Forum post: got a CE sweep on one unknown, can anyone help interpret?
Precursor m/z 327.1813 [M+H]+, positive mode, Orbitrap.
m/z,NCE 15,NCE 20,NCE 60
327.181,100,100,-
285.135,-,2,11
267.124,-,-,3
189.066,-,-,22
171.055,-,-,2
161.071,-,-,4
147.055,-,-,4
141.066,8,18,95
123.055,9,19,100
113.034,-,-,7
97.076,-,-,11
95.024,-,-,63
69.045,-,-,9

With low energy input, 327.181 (C18H23N4O2+) is the prominent product ion; with high energy input, 123.055 (C6H7N2O+) is.
FRAGMENTS: 285.135 C15H17N4O2+, 189.066 C10H9N2O2+, 123.055 C6H7N2O+, 97.076 C5H9N2+, 95.024 C4H3N2O+
FORMULA: C18H22N4O2
NAME: 1-ETHYL-N-(2-OXO-1-PROPYL-1,2,3,4-TETRAHYDROQUINOLIN-6-YL)-1H-PYRAZOLE-3-CARBOXAMIDE
SMILES: CCCN1C(=O)CCc2cc(NC(=O)c3ccn(CC)n3)ccc21
